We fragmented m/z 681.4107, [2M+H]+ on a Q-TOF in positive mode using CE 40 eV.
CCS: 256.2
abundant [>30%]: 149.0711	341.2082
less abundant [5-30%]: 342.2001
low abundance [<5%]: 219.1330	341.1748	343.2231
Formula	C18H24N6O
Smiles	CN(C)c1ccc(C(=O)N2CCC(c3nnc4n3CCC4)CC2)cn1
